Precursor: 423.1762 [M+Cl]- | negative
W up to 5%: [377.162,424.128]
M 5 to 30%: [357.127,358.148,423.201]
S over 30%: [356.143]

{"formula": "C21H26F2N4O", "precursor_ion": "C21H26ClF2N4O-", "groups": "amide, aniline nitrogen, benzene ring, pyrrolidine, pyrazole, aryl fluoride", "smiles": "C1CC1c1c(C(=O)NC2CCN(c3ccc(F)cc3F)C2)cnn1CC(C)C", "instrument": "Bruker timsTOF Pro 2", "collision_energy": "20 eV", "ccs": "276.4"}
